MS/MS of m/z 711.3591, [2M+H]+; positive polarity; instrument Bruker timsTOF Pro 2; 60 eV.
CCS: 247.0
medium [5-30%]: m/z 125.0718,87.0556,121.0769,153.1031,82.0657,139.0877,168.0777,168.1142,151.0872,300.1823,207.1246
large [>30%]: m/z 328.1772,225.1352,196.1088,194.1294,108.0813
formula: C17H21N7O2
precursor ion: C34H43N14O4+
fragments: 196.1088 C9H14N3O2+, 194.1294 C10H16N3O+, 108.0813 C7H10N+
smiles: O=C(Cn1nnc(-c2ccccc2)n1)N1CCC(N2CCNC2=O)CC1
